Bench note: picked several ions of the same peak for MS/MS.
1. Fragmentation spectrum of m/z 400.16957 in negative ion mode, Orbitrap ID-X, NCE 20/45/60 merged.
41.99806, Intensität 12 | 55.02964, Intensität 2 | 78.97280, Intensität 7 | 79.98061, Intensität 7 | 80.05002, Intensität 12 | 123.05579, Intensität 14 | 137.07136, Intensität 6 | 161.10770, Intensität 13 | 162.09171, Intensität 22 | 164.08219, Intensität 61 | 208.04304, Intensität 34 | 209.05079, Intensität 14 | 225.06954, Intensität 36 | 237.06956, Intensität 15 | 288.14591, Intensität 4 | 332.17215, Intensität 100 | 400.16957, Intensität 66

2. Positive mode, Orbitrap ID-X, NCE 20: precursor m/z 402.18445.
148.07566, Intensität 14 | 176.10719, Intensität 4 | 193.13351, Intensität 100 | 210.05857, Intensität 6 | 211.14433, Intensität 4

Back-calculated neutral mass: 401.1768 from 400.16957 as [M-H]-, 401.1772 from 402.18445 as [M+H]+.
MolecularFormula:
C21H27N3O3S
Fragment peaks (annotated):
from the [M+H]+ precursor, 210.05857 C10H12NO2S+, 193.13351 C11H17N2O+, 176.10719 C11H14NO+, 148.07566 C9H10NO+
Molecular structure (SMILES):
CN(C)C(=O)c1cccc(CCNC2CCCc3ccc(S(N)(=O)=O)cc32)c1
